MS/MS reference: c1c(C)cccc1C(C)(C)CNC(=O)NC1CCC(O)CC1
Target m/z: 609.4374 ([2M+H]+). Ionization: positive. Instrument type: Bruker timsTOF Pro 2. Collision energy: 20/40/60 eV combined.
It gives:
mass=305.2234, height=100 C18H29N2O2+
mass=147.1177, height=16 C11H15+
mass=164.1442, height=10 C11H18N+
mass=105.0707, height=8
Ion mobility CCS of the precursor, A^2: 262.8
